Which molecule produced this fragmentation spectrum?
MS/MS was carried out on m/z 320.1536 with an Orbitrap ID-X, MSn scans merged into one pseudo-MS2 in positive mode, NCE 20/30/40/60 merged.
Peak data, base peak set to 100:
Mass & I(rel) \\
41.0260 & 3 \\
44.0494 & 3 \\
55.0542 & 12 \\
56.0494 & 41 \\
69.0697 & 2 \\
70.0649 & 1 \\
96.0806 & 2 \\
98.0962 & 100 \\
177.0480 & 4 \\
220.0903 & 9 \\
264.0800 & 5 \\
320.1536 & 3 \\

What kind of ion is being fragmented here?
[M+H]+
Determine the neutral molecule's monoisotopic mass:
319.1467
Best-matching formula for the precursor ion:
C15H22N5OS+
Which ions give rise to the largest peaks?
98.0962 C6H12N+, 56.0494 C3H6N+, 55.0542 C4H7+, 44.0494 C2H6N+, 41.0260 C2H3N+
Identify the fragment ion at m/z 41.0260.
C2H3N+
Mass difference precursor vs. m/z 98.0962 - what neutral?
C9H10N4OS
Assigned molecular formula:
C15H21N5OS
Double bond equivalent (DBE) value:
8
Annotated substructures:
methoxy, tertiary amine, thioether, benzene ring, pyrrolidine
Structure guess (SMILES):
C1CCCN1CCSc1nnc(-c2ccc(OC)cc2)n1N
